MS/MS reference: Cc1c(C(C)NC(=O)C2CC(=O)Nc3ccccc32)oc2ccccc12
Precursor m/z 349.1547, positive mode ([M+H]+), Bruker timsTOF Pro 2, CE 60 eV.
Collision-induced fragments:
Big peaks: 159.0809, 144.0576, 131.0858, 131.0496, 91.0549 | Mid-size peaks: 146.0601, 141.0700, 129.0706, 128.0500, 116.0627, 115.0547 | Small peaks: 117.0701
CCS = 179.5
